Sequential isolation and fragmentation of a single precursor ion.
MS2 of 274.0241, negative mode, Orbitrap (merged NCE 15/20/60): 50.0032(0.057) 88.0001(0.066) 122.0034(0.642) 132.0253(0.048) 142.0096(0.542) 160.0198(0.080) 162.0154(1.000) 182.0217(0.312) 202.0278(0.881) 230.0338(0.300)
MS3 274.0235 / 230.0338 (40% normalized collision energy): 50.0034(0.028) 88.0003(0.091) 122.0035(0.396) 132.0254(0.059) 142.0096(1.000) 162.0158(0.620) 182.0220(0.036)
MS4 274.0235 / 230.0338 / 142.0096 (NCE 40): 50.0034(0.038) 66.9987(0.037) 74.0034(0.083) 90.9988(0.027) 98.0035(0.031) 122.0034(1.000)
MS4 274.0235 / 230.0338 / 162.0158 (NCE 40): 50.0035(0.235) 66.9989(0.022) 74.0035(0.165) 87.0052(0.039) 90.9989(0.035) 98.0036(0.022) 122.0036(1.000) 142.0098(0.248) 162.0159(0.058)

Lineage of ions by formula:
C10H4F4N3O2-, minus CO2 gives C9H4F4N3-
- Which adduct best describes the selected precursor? [M-H]-
- Neutral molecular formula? C10H5F4N3O2
- Best-matching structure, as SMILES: O=C(O)c1nnn(-c2cccc(F)c2)c1C(F)(F)F
